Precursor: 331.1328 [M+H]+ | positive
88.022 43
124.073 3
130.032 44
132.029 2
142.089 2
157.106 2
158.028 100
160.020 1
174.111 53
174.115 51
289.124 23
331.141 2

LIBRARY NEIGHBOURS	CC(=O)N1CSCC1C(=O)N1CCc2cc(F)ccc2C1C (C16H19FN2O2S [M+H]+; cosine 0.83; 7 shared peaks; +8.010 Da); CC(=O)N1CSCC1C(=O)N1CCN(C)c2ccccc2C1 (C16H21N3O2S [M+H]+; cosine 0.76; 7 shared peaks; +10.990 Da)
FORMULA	C14H22N2O5S
FRAGMENTS	289.124 C12H21N2O4S+; 158.028 C6H8NO2S+; 130.032 C5H8NOS+; 88.022 C3H6NS+
SMILES	O=C(C)N1CSCC1C(=O)N1CCC(COC)(C(=O)O)CC1
NAME	1-(3-acetyl-1,3-thiazolidine-4-carbonyl)-4-(methoxymethyl)piperidine-4-carboxylic acid
INSTRUMENT	Bruker timsTOF Pro 2
COLLISION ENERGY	20 eV
CCS	170.8
